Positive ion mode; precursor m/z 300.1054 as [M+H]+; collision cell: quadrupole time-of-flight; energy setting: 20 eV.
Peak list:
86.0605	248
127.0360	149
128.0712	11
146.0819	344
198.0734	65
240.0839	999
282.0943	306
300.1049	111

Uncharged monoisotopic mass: 299.0969. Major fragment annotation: 282.0943 C14H14F2NO3+; 240.0839 C12H12F2NO2+; 198.0734 C10H10F2NO+; 146.0819 C6H12NO3+; 127.0360 C7H5F2+; 86.0605 C4H8NO+. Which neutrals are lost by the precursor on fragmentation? H2O (water) to 282.0943; C2H4O2 (acetic acid) to 240.0839. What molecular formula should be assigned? C14H15F2NO4. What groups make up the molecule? carboxylic acid, amide, benzene ring, morpholine, aryl fluoride. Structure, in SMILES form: O=C(O)CC1COCCN1C(=O)Cc1c(F)cccc1F. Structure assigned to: 2-{4-[2-(2,6-difluorophenyl)acetyl]morpholin-3-yl}acetic acid.
